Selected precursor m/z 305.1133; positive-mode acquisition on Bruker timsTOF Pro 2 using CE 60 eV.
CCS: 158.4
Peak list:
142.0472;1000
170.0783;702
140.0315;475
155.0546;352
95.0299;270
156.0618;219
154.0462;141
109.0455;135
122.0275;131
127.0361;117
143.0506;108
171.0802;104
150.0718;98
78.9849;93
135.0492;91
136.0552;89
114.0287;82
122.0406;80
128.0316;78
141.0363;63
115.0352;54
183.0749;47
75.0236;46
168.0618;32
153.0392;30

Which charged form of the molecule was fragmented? [M+H]+. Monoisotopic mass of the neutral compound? 304.1057. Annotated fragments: 170.0783 C9H10F2N+; 156.0618 C8H8F2N+; 154.0462 C8H6F2N+; 150.0718 C9H9FN+; 142.0472 C7H6F2N+; 140.0315 C7H4F2N+; 127.0361 C7H5F2+; 122.0275 C3H8NO2S+. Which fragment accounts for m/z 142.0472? C7H6F2N+. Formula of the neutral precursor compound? C13H18F2N2O2S. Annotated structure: CC1CCN(c2ccc(F)cc2F)CCN1S(C)(=O)=O.
